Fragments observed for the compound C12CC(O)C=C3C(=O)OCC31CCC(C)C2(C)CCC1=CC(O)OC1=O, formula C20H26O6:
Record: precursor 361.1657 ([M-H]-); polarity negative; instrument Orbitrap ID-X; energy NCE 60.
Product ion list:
S > 30 %:
69.034, 83.050, 243.174
M 5–30 %:
43.019, 55.019, 57.034, 81.034, 85.066, 155.086, 187.112, 205.123, 241.159
